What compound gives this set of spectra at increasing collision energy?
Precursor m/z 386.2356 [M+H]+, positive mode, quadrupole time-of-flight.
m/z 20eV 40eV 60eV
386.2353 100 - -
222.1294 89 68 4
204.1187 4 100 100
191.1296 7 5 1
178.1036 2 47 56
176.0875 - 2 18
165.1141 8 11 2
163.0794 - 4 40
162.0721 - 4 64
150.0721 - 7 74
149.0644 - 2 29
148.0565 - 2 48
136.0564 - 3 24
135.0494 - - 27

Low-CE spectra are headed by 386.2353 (C21H29FN5O+); high-CE spectra are headed by 204.1187 (C13H15FN+).
fragments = 222.1294 C13H17FNO+; 204.1187 C13H15FN+; 178.1036 C11H13FN+; 176.0875 C11H11FN+; 163.0794 C10H10FN+; 162.0721 C10H9FN+; 150.0721 C9H9FN+; 149.0644 C9H8FN+
formula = C21H28FN5O
smiles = CC(Nc1cc(NCC2CC2)ncn1)c1cc(F)ccc1N1CCC(O)CC1
